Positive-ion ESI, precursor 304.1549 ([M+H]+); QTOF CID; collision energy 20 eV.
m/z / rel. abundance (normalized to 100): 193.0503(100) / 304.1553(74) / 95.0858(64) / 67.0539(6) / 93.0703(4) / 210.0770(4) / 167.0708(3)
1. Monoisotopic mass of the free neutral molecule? 303.1471
2. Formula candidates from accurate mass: C17H21NO4 (+1.9 ppm), C18H17N5 (-2.5 ppm), C10H18FN7O3 (+7.0 ppm); 23 CHNOPSFCl formulas within 10 ppm
3. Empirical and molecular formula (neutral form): C17H21NO4
4. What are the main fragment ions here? 210.0770 C10H12NO4+, 193.0503 C10H9O4+, 95.0858 C7H11+, 93.0703 C7H9+, 67.0539 C5H7+
5. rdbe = 8
6. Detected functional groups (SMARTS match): amide; methoxy; benzene ring
7. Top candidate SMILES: COc1cc(C(=O)NC(C2CC2)C2CC2)cc2c1OCCO2
